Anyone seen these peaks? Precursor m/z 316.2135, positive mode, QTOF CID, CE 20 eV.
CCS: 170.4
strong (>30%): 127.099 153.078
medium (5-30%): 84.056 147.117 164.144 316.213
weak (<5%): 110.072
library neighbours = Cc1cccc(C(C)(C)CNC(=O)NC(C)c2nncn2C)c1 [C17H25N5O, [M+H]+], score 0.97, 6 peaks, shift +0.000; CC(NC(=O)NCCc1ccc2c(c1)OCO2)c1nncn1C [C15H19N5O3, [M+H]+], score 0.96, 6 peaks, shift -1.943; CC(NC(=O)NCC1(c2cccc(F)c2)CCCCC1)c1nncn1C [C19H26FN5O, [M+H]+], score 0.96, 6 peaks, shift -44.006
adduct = [M+H]+
formula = C17H25N5O
fragments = 153.078 C6H9N4O+; 127.099 C5H11N4+; 84.056 C3H6N3+
rdbe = 8
groups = urea, benzene ring
smiles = Cc1ccccc1C(C)(C)CNC(=O)NC(C)c1nncn1C
